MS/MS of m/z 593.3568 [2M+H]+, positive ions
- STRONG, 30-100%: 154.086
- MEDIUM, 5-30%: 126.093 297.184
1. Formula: C15H24N2O4
2. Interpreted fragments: 154.086 C8H12NO2+
3. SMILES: O=C(O)CC1CCN(C(=O)CN2CCCCCC2=O)CC1
4. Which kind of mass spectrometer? Bruker timsTOF Pro 2
5. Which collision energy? 20/40/60 eV combined
